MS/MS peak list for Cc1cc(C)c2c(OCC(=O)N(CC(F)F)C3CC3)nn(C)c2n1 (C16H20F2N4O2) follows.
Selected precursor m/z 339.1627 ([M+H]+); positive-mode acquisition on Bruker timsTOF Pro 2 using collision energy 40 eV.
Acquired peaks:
Ion m/z | Intensity | Annotation
----- | ----- | -----
106.0657 | 11 | 
134.0678 | 11 | 
163.0806 | 21 | 
176.0830 | 16 | 
177.0903 | 100 | 
178.0979 | 42 | C9H12N3O+
190.0985 | 24 | 
339.1643 | 25 | C16H21F2N4O2+
Ion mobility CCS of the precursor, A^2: 178.9
